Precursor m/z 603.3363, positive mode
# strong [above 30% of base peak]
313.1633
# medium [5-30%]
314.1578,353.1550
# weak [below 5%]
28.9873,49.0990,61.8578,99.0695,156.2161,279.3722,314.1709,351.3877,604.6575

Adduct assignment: [2M+Na]+. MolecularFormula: C15H22N4O2. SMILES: Cc1nc(-c2cnn(C)c2)oc1C(=O)NC(C)C(C)(C)C. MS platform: Bruker timsTOF Pro 2. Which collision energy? 60 eV. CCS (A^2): 248.4.
